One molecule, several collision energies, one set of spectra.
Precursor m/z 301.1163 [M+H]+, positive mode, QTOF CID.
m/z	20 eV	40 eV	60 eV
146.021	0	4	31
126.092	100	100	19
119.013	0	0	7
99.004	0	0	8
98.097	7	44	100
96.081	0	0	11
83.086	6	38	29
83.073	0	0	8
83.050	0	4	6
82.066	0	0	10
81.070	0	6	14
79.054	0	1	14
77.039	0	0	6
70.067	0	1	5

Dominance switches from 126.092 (C7H12NO+) to 98.097 (C6H12N+) across the collision energy range.
Main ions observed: 146.021 C6H3F3N+; 126.092 C7H12NO+; 98.097 C6H12N+; 96.081 C6H10N+; 83.086 C6H11+; 81.070 C6H9+; 79.054 C6H7+
Which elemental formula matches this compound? C14H15F3N2O2
Structure, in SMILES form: O=C(Nc1cc(F)c(F)c(F)c1)C(=O)N1CCCCCC1
